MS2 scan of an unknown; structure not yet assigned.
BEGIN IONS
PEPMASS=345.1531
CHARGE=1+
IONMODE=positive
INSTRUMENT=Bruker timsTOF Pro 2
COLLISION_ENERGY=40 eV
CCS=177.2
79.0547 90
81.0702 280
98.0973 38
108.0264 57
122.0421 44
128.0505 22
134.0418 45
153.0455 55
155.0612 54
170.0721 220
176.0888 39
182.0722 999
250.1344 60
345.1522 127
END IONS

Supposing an [M+H]+ ion, M works out to 345.1531 - 1.0073 = 344.1458 Da.
Taking C18H18F2N4O from the 64 candidates at 10 ppm (+2.8 ppm error, RDBE 11).
Reading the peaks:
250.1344 C16H16N3+, loss of C2H3F2NO
155.0612 C7H8FN2O+, loss of C11H11FN2
153.0455 C7H6FN2O+, loss of C11H13FN2
134.0418 C5H6F2NO+, loss of C13H13N3
108.0264 C3H4F2NO+, loss of C15H15N3
81.0702 C6H9+, loss of C12H10F2N4O
79.0547 C6H7+, loss of C12H12F2N4O
Which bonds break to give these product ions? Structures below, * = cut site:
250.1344 *CC(CNc1nc2ccccc2cc1C#N)CC(*)C
108.0264 *CN(*)C(=O)C(F)F
We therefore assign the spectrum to CC1CC(CNc2nc3ccccc3cc2C#N)CN1C(=O)C(F)F, a compound of formula C18H18F2N4O.
